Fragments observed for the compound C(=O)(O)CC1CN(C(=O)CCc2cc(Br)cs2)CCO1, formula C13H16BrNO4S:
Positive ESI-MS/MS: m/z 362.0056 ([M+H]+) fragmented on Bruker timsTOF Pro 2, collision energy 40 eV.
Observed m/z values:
large: [174.921 / 128.071]
medium: [86.061 / 146.082 / 176.924 / 110.061]
small: [84.003 / 94.996 / 100.074]
CCS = 172.3
